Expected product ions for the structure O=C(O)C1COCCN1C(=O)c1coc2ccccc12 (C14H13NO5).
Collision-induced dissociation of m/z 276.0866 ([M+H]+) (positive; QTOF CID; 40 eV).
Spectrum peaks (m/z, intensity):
|peak_mz|Relative intensity|ion|
|:-:|:-:|:-:|
|145.0288|100|C9H5O2+|
|117.0335|5|C8H5O+|
|89.0388|13|C7H5+|
|86.0605|2|C4H8NO+|
Ion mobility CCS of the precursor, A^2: 158.3
